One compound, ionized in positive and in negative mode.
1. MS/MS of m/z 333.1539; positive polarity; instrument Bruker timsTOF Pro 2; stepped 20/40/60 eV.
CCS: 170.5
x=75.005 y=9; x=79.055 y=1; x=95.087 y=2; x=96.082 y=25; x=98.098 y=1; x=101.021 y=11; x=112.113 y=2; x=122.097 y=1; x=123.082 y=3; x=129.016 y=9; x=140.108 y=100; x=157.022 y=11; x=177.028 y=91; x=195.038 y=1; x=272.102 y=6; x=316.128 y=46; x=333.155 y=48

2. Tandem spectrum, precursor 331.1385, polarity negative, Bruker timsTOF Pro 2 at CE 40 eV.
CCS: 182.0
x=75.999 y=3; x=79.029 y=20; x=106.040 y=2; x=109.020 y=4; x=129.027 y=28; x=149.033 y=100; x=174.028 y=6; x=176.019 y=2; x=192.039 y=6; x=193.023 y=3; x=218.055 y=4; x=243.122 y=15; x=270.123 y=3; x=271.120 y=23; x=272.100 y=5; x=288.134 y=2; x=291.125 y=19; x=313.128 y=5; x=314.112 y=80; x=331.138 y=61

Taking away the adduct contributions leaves 332.1466 from 333.1539 as [M+H]+, 332.1458 from 331.1385 as [M-H]-.
FORMULA: C14H19F3N4O2
FRAGMENTS: from the [M-H]- precursor, 314.112 C14H15F3N3O2-; 271.120 C14H15N4O2-; 149.033 C5H4F3N2-; 129.027 C5H3F2N2-; 79.029 C4H3N2-
SMILES: Cc1c(C(F)(F)F)n[nH]c1C(=O)N1CCCC(CC(N)=O)CC1
NAME: 2-{1-[4-methyl-3-(trifluoromethyl)-1H-pyrazole-5-carbonyl]azepan-4-yl}acetamide
